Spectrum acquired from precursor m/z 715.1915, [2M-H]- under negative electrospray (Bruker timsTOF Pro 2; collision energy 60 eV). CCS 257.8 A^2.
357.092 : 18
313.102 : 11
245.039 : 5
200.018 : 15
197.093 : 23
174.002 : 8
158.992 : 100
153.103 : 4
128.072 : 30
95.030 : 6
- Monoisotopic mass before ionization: 358.0999
- Formula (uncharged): C15H19FN2O5S
- Structure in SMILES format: CC(NS(=O)(=O)c1ccc(F)cc1)C(=O)NC1(C(=O)O)CCCC1
